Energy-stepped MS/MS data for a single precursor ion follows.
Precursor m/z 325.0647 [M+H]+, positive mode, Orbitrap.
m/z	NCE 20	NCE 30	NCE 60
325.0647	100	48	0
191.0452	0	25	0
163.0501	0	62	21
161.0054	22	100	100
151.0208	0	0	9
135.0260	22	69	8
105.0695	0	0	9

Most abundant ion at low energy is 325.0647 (C17H13N2O3S+); at high energy it is 161.0054 (C9H5OS+).
1. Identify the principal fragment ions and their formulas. 191.0452 C9H7N2O3+; 163.0501 C8H7N2O2+; 161.0054 C9H5OS+; 135.0260 C8H7S+
2. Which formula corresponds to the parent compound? C17H12N2O3S
3. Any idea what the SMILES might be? c12ccccc1sc(C(=O)Nc1ccc3c(c1)NC(=O)CO3)c2
4. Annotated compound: N-(3-oxo-3,4-dihydro-2H-1,4-benzoxazin-6-yl)-1-benzothiophene-2-carboxamide
